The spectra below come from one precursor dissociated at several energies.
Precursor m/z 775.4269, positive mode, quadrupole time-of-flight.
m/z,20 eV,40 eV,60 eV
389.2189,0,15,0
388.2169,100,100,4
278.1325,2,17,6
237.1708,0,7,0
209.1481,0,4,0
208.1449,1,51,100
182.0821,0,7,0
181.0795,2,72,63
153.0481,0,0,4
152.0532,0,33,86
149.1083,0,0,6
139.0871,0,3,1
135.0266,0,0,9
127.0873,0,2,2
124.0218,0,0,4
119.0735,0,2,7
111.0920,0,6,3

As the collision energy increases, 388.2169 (C20H30N5OS+) gives way to 208.1449 (C11H18N3O+) as the dominant ion.
- Precursor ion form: [2M+H]+
- Fragment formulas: 388.2169 C20H30N5OS+, 278.1325 C14H20N3OS+, 208.1449 C11H18N3O+, 181.0795 C9H13N2S+, 152.0532 C8H10NS+
- Identify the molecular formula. C20H29N5OS
- SMILES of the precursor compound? c1nc(C2CCC2)sc1CNCC1CC(=O)N(C)C1c1c(C)nn(C)c1C
